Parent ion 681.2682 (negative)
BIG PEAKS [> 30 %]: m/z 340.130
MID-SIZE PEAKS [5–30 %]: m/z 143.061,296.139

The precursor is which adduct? [2M-H]-. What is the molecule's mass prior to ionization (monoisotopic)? 341.1376. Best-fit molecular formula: C18H19N3O4. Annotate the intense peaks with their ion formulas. 340.130 C18H18N3O4-, 296.139 C17H18N3O2-, 143.061 C9H7N2-. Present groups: carboxylic acid, amide, benzene ring, pyrrolidine, pyrazole. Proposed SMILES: O=C(c1ccn(-c2ccccc2)n1)N1CC2COCCC2(C(=O)O)C1. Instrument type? Bruker timsTOF Pro 2. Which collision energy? 20/40/60 eV combined. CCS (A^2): 243.4.
